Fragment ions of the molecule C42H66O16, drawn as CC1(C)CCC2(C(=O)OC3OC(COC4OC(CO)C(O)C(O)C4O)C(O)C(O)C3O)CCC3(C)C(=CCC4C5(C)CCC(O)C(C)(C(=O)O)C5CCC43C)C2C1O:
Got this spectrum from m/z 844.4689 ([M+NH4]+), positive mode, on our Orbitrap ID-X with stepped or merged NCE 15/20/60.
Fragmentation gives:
# Major
467.3160, 485.3263, 503.3368
# Moderate
95.0853, 105.0696, 107.0853, 119.0854, 145.1012, 185.1325, 187.1482, 201.1639, 439.3216
